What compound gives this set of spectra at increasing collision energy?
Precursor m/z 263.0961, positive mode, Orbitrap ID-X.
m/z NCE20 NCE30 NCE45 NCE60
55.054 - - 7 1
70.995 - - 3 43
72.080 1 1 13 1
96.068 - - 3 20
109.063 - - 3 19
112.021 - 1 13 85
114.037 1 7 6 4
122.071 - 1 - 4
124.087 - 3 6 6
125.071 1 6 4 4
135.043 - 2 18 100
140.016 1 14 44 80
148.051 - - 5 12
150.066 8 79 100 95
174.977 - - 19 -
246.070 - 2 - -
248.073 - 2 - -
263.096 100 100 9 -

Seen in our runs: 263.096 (C12H15N4OS+) tops the low-energy scan, 135.043 (C6H5N3O+) tops the high-energy scan.
Adduct	[M+H]+
Fragments	150.066 C7H8N3O+; 148.051 C7H6N3O+; 140.016 C6H6NOS+; 135.043 C6H5N3O+; 112.021 C5H6NS+; 109.063 C5H7N3+
Formula	C12H14N4OS
Smiles	c1(NC(=O)c2sc(C)nc2C)ccc(NC)nc1
